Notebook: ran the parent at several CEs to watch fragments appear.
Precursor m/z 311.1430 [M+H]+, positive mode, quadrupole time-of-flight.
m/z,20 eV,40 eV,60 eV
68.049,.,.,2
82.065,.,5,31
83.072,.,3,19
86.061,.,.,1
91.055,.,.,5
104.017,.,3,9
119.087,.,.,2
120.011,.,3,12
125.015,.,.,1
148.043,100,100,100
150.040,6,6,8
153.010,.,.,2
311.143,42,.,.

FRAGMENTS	148.043 C5H10NO2S+, 120.011 C3H6NO2S+, 83.072 C5H9N+, 82.065 C5H8N+
FORMULA	C15H22N2O3S
SMILES	Cc1cccc(CCNC(=O)CN2CCS(=O)(=O)CC2)c1
